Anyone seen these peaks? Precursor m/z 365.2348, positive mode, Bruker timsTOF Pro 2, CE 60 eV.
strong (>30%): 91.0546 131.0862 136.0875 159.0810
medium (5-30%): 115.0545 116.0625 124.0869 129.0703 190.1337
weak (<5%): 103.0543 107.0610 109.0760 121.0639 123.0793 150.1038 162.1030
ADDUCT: [M+H]+
FORMULA: C22H28N4O
SMILES: CCc1cc(N2CCC(NC(=O)c3ccc4c(c3)CCCC4)CC2)ncn1
